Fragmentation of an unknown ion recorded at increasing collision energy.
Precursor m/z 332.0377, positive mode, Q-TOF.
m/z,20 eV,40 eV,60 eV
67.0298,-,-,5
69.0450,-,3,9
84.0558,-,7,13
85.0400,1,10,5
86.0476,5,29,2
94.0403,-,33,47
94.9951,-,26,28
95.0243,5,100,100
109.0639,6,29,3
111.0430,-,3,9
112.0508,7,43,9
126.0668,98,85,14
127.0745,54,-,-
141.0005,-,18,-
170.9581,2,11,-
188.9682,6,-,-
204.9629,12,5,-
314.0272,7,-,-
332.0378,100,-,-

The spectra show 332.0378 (C11H14N3O5S2+) as the strongest signal at low energy, with 95.0243 (C4H3N2O+) taking its place at high energy.
Question: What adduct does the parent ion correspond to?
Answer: [M+H]+
Question: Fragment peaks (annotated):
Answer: 204.9629 C6H5O4S2+; 170.9581 C6H3O2S2+; 141.0005 C6H5O2S+; 126.0668 C5H8N3O+; 112.0508 C4H6N3O+; 95.0243 C4H3N2O+; 94.9951 C5H3S+; 94.0403 C4H4N3+
Question: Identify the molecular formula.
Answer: C11H13N3O5S2
Question: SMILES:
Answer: COc1nn(C)cc1NS(=O)(=O)c1cc(C)c(C(=O)O)s1
